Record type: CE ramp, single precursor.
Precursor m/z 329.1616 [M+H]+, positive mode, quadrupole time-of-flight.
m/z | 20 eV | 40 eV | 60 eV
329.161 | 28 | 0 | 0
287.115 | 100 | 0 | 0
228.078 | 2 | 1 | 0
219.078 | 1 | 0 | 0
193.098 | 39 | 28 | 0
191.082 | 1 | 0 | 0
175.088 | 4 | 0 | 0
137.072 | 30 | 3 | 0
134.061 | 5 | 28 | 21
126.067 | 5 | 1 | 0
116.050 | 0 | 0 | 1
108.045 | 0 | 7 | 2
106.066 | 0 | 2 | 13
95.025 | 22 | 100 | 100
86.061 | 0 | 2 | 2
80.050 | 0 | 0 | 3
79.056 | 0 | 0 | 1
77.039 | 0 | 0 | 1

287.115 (C14H15N4O3+) dominates at low energy and 95.025 (C4H3N2O+) at high energy.
{"fragments": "287.115 C14H15N4O3+; 193.098 C10H13N2O2+; 137.072 C7H9N2O+; 134.061 C8H8NO+; 106.066 C7H8N+; 95.025 C4H3N2O+", "formula": "C17H20N4O3", "smiles": "CNC(=O)C1CN(C(=O)c2ccnn2C(C)C)c2ccccc2O1"}
